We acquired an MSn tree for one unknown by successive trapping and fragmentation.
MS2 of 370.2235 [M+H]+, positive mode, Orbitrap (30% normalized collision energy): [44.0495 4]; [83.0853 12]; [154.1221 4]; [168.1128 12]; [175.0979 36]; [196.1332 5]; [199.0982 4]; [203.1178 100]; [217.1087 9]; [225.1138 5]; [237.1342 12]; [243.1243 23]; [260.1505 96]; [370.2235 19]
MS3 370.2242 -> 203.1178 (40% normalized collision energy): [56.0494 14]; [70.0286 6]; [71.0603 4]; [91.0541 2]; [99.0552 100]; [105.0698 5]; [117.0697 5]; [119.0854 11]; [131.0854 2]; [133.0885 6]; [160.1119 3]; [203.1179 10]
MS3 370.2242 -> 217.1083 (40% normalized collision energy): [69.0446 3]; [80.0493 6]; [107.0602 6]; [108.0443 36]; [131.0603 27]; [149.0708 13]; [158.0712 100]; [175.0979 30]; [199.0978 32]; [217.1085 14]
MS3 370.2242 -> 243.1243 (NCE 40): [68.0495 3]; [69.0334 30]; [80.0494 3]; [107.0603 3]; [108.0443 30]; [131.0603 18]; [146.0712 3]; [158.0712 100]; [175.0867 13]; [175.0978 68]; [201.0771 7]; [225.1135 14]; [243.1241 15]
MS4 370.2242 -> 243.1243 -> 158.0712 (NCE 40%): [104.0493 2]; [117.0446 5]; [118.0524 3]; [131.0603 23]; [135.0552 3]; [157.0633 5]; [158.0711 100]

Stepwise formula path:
C20H28N5O2+ -(C9H15NO)-> C11H13N4O+
C20H28N5O2+ -(C7H13NO)-> C13H15N4O+ -(C4H7NO)-> C9H8N3+
1. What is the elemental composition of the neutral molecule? C20H27N5O2
2. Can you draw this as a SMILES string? CC(CC(=O)NCc1cccnc1-n1ccnc1)NC(=O)C1CCCCC1
